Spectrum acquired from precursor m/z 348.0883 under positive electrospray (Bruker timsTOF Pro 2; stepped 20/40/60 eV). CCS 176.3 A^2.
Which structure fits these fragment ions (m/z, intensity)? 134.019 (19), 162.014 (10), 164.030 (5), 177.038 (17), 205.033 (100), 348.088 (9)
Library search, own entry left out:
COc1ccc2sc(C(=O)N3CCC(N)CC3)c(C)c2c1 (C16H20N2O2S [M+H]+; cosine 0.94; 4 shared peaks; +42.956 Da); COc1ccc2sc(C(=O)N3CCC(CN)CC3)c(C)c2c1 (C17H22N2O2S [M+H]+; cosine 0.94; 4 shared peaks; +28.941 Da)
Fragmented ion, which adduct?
[M+H]+
Determine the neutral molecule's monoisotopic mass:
347.0803
Formula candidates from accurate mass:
C11H18N5O4PS (-2.0 ppm), C15H16F3NO3S (+2.1 ppm), C13H13N7O3S (+2.8 ppm), C13H10FN7O4 (+9.2 ppm); 92 CHNOPSFCl formulas within 10 ppm
Top-ranked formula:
C15H16F3NO3S
Major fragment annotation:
134.019 C5H3F3N+
Write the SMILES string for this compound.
COc1ccc2sc(C(=O)NCCC(O)C(F)(F)F)c(C)c2c1
What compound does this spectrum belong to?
5-methoxy-3-methyl-N-(4,4,4-trifluoro-3-hydroxybutyl)-1-benzothiophene-2-carboxamide
